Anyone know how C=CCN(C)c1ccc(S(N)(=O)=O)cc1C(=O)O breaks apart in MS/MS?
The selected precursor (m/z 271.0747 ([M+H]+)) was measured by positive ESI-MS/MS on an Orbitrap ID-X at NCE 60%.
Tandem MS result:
94.0652 7;
104.0495 24 C7H6N+;
117.0699 13;
119.0604 8;
120.0445 12 C7H6NO+;
120.0683 7;
122.0601 8 C7H8NO+;
130.0652 11 C9H8N+;
144.0809 100 C10H10N+;
145.0887 26 C10H11N+;
146.0966 14 C10H12N+;
148.0394 15 C8H6NO2+;
150.0551 8 C8H8NO2+;
168.0116 14 C7H6NO2S+;
183.0225 22 C7H7N2O2S+;
184.0303 16 C7H8N2O2S+
